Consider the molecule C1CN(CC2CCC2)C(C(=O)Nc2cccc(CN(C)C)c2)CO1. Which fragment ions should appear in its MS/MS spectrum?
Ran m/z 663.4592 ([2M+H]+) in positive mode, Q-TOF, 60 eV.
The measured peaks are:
m/z 332.2320 / 0.08 C19H30N3O2+; 287.1755 / 0.02 C17H23N2O2+; 201.1028 / 0.07 C12H13N2O+; 154.1246 / 1.00 C9H16NO+; 152.1057 / 0.06 C9H14NO+.
Ion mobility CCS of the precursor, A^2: 264.1
